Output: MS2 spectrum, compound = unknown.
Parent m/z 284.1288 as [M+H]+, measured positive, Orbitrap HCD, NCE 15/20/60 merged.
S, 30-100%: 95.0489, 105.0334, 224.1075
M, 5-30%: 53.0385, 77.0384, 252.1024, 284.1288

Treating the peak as [M+H]+ leaves a neutral of 284.1288 - 1.0073 = 283.1215 Da.
For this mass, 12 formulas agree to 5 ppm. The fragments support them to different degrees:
C10H17N7OS 0.0 ppm, 45%
C9H19ClFN5O2 +1.4 ppm, 57%
C8H19FN5O3P +2.0 ppm, 57%
C17H17NO3 +2.4 ppm, 87%
C7H15F2N7O3 +3.8 ppm, 57%
The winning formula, C17H17NO3, shows a +2.4 ppm deviation and RDBE 10.
Main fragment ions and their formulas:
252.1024 C16H14NO2+, loss of methanol (CH4O)
224.1075 C15H14NO+, loss of C2H4O2
105.0334 C7H5O+, loss of C10H13NO2; benzoyl
77.0384 C6H5+, loss of C11H13NO3; phenyl
53.0385 C4H5+, loss of C13H13NO3
These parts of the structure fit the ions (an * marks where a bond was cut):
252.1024 *C(=O)C(Cc1ccccc1)NC(=O)c1ccccc1
224.1075 *C(Cc1ccccc1)NC(=O)c1ccccc1
105.0334 *C(=O)c1ccccc1
Chemical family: Carboxylic acids and derivatives / Amino acids, peptides, and analogues
The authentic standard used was N-Benzoyl-L-Phenylalanine Methyl Ester, C17H17NO3, SMILES COC(=O)C(Cc1ccccc1)NC(=O)c1ccccc1.
